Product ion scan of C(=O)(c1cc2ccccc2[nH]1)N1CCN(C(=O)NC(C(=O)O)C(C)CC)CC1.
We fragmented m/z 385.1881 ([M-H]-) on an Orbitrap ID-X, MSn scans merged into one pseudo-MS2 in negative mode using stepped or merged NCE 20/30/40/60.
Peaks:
[41.998:57.9] [66.035:2.9] [82.066:40.7] [84.082:3.0] [113.060:11.6] [116.050:16.4] [142.029:3.1] [143.037:4.3] [156.066:100.0] [228.113:67.5] [242.150:7.1] [385.186:6.2]
